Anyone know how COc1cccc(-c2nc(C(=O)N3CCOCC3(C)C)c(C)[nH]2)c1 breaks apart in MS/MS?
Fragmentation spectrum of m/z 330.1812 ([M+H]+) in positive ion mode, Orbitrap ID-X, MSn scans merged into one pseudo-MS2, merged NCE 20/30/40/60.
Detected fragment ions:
65.039 : 9.9 [C5H5+] | 76.031 : 13.7 [C6H4+] | 90.046 : 8.6 [C7H6+] | 91.042 : 12.5 [C6H5N+] | 95.049 : 10.1 [C6H7O+] | 117.057 : 15.4 | 119.049 : 17.2 | 133.065 : 11.0 | 134.060 : 35.3 | 144.068 : 11.2 [C9H8N2+] | 146.060 : 11.0 | 160.076 : 100.0 | 171.079 : 36.8 [C10H9N3+] | 174.055 : 30.5 | 199.074 : 23.4 [C11H9N3O+] | 214.098 : 85.7 [C12H12N3O+] | 215.082 : 46.3 [C12H11N2O2+] | 218.069 : 16.5 | 233.092 : 71.1 | 258.124 : 64.4 [C14H16N3O2+]
